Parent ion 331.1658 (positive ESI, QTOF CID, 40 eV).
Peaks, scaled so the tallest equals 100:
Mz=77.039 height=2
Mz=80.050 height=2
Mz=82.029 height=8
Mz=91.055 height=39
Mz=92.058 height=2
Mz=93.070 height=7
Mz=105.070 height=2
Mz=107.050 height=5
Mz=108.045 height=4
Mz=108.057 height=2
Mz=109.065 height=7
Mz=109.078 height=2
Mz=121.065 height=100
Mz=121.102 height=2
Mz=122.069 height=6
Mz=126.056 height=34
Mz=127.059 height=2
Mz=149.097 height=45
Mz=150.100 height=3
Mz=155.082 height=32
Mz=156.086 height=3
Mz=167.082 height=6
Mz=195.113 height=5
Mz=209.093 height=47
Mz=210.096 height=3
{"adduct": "[M+H]+", "formula": "C18H22N2O4", "smiles": "CCC(Oc1cccc(C)c1)C(=O)N1CC(c2cc(CO)on2)C1"}
